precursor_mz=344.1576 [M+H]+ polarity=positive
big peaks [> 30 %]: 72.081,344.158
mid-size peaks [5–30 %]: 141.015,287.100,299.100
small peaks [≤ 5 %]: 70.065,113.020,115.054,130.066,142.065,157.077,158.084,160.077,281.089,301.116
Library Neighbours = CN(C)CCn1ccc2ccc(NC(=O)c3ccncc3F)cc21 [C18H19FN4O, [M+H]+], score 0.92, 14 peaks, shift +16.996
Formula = C19H19F2N3O
Neutral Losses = C2H7N (dimethylamine or ethylamine) to 299.100
Smiles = C(CN(C)C)n1ccc2ccc(NC(=O)c3c(F)cccc3F)cc21
Instrument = Bruker timsTOF Pro 2
Collision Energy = 20/40/60 eV combined
Ccs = 175.1
